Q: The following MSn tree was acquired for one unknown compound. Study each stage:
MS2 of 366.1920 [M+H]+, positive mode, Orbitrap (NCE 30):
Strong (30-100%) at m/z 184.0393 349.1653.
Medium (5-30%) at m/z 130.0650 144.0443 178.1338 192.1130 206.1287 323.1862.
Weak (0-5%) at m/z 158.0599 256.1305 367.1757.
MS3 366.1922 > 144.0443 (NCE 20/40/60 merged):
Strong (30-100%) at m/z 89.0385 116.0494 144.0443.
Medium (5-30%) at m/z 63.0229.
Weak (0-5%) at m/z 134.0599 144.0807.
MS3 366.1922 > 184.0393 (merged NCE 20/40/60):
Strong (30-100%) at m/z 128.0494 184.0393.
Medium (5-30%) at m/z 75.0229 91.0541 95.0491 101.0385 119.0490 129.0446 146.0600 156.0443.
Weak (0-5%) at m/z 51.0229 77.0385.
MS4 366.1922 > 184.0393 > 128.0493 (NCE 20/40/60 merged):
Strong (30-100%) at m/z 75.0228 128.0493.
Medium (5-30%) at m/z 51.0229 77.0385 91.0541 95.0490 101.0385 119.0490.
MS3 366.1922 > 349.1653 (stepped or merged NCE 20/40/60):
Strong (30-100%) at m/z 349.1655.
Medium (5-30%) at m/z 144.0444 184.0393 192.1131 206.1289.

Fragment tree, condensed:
C20H24N5O2+ -(C11H18N4O)-> C9H6NO+
C20H24N5O2+ -(C9H18N4)-> C11H6NO2+ -(C2O2)-> C9H6N+
C20H24N5O2+ -(H3N)-> C20H21N4O2+
- What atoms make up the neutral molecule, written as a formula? C20H23N5O2
- Molecular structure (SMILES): Cc1cc(C2CCCN(C(=O)Cn3cc(C(N)=O)c4ccccc43)C2)n[nH]1
